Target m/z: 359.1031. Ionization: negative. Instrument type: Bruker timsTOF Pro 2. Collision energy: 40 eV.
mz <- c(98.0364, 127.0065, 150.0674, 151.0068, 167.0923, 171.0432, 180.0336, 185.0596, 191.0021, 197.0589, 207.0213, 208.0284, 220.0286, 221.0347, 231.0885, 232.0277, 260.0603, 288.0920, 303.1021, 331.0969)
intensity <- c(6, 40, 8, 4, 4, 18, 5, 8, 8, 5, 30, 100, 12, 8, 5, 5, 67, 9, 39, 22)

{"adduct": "[M-H]-", "formula": "C16H17ClN6O2", "fragments": "260.0603 C13H11ClN3O-; 220.0286 C10H7ClN3O-; 208.0284 C9H7ClN3O-; 191.0021 C9H4ClN2O-; 150.0674 C7H8N3O-", "rdbe": "11", "smiles": "O=c1nc(C2CCCCN2Cc2cc(=O)n3cc(Cl)ccc3n2)[nH][nH]1"}
